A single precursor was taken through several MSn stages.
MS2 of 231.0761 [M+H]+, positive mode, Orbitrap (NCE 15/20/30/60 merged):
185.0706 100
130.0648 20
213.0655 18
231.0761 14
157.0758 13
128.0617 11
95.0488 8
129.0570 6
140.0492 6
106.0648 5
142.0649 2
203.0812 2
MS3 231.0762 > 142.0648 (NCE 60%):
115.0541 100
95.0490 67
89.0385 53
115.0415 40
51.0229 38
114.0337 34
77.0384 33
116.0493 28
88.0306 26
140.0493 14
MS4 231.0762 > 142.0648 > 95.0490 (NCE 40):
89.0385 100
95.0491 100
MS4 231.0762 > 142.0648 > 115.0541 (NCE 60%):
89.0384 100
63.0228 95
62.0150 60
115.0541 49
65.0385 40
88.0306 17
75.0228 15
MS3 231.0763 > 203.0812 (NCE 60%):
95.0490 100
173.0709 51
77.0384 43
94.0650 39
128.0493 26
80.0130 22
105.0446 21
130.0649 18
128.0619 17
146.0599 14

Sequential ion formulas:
C12H11N2O3+ -(CO)-> C11H11N2O2+
FORMULA: C12H10N2O3
SMILES: c1(-c2ccc(=O)n(CC(=O)O)n2)ccccc1
